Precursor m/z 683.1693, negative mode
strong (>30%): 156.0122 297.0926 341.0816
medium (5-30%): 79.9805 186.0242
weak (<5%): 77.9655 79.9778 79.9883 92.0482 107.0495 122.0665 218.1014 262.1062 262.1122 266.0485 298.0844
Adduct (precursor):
[2M-H]-
Proposed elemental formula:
C14H18N2O6S
Moieties:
carboxylic acid, amide, methoxy, sulfonamide, benzene ring, pyrrolidine
Translate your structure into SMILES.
O=S(N)(=O)c1ccc(OC)c(C(=O)N2CCC(C)(C(=O)O)C2)c1
Proposed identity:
1-(2-methoxy-5-sulfamoylbenzoyl)-3-methylpyrrolidine-3-carboxylic acid
MS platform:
Bruker timsTOF Pro 2
Which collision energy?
60 eV
CCS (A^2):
236.1
